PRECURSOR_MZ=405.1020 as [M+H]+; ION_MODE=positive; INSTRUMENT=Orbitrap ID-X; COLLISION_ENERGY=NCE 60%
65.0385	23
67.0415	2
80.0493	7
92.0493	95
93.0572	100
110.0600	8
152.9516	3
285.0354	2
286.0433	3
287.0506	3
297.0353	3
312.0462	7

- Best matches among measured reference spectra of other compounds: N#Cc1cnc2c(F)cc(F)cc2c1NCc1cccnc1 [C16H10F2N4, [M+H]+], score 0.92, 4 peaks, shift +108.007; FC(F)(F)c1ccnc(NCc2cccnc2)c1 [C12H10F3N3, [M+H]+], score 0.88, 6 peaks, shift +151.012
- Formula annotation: C21H14ClFN6
- Peak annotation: 312.0462 C15H8ClFN5+; 92.0493 C6H6N+; 80.0493 C5H6N+
- Functional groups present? aniline nitrogen; nitrile; benzene ring; pyridine; aryl fluoride; aryl chloride
- Output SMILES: N#Cc1cnc2cnc(NCc3cccnc3)cc2c1Nc1ccc(F)c(Cl)c1
- Any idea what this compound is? Tpl2 Kinase Inhibitor
